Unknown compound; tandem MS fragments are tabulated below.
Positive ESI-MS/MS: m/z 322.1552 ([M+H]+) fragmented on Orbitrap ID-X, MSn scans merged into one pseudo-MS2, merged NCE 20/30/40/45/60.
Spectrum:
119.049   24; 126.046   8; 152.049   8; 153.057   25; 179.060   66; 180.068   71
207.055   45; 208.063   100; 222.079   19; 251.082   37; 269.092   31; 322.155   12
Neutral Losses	C4H9N (pyrrolidine) to 251.082
Formula	C19H19N3O2
Smiles	COc1ccc(-c2c(C(=O)N3CCCC3)nc3ccccn23)cc1
Name	1-[3-(4-METHOXYPHENYL)IMIDAZO[1,2-A]PYRIDINE-2-CARBONYL]PYRROLIDINE
